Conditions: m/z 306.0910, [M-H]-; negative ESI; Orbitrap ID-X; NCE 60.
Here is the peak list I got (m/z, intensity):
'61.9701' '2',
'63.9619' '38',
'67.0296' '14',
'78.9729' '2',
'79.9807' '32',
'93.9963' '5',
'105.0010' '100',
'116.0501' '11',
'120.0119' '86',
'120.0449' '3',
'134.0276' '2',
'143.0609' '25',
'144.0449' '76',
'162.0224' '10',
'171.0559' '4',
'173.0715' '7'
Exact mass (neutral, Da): 307.0991
Which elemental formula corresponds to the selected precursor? C14H16N3O3S-
Peak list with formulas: 120.0119 C3H6NO2S-, 105.0010 C3H5O2S-, 63.9619 O2S-
Q: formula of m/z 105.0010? C3H5O2S-
Neutral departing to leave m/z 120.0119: C11H10N2O
Which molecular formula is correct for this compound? C14H17N3O3S
RDB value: 8
Which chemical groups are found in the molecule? alcohol; sulfonamide; benzene ring; pyrazole
Tentative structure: O=S(=O)(NCC(O)c1ccc(-n2cccn2)cc1)C1CC1
